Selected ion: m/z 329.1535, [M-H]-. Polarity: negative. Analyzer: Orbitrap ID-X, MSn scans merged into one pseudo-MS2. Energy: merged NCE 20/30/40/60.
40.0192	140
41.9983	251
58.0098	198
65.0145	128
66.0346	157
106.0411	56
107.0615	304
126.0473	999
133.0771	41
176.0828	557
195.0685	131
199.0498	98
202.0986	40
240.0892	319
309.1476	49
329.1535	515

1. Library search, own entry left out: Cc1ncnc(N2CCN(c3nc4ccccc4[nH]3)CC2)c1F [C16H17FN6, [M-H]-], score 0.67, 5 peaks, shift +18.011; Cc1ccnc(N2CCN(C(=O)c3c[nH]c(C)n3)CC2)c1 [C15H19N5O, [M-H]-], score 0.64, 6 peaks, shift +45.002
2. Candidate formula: C16H19FN6O
3. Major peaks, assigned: 176.0828 C9H10N3O-; 126.0473 C5H5FN3-; 107.0615 C6H7N2-; 66.0346 C4H4N-; 41.9983 CNO-
4. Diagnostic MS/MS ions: 41.9983 = cyanate
5. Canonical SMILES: Cc1ncnc(N2CCN(C(=O)c3cc(C4CC4)[nH]n3)CC2)c1F
